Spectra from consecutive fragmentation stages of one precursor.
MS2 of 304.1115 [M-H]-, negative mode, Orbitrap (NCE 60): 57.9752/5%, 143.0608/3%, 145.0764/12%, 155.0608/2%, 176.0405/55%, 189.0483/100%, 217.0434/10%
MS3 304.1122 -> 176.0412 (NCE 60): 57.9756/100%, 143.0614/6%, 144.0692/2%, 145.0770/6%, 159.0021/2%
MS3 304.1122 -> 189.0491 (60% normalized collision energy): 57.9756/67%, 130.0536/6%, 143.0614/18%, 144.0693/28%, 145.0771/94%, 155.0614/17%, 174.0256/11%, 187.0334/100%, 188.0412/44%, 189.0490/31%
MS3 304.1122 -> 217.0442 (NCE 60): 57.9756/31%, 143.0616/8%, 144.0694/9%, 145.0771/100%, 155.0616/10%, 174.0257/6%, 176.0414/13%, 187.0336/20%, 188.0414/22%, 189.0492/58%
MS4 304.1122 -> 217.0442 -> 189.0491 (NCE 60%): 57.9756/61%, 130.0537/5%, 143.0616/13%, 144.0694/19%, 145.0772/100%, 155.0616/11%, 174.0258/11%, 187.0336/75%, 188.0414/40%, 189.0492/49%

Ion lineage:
C15H18N3O2S- -(C6H10NO2)-> C9H8N2S-
C15H18N3O2S- -(C5H9NO2)-> C10H9N2S-
C15H18N3O2S- -(C4H9NO)-> C11H9N2OS- -(CO)-> C10H9N2S-
FORMULA	C15H19N3O2S
SMILES	Cc1ccc2[nH]c(SCC(=O)N3CCOCC3)nc2c1C
